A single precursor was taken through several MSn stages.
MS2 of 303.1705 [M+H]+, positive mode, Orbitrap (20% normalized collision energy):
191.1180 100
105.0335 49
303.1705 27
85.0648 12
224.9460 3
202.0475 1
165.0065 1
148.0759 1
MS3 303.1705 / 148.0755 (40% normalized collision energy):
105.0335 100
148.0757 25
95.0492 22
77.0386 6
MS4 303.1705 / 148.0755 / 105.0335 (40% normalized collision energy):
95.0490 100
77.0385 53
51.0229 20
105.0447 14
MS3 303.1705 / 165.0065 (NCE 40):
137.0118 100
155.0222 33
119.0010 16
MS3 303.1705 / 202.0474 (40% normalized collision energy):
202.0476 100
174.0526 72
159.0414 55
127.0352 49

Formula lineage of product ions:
C17H23N2O3+, minus C8H13NO2 gives C9H10NO+, minus C2H5N gives C7H5O+
FORMULA	C17H22N2O3
SMILES	O=C(c1ccccc1)N1CCN(C(=O)C2CCOCC2)CC1
